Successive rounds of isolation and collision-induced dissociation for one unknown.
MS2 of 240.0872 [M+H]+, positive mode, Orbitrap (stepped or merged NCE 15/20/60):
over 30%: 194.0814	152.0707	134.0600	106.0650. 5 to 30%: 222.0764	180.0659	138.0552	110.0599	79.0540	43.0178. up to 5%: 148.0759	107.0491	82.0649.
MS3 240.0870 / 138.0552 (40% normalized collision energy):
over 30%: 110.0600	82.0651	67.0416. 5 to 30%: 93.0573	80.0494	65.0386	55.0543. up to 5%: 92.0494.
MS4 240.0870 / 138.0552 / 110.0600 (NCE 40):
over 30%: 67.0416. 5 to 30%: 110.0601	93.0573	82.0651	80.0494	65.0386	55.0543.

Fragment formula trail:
C11H14NO5+, minus C4H6O3 gives C7H8NO2+, minus CO gives C6H8NO+
Candidate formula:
C11H13NO5
What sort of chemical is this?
Organooxygen compounds / Carbonyl compounds
Proposed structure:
CC(=O)c1[nH]cc(CCC(=O)O)c1CC(=O)O
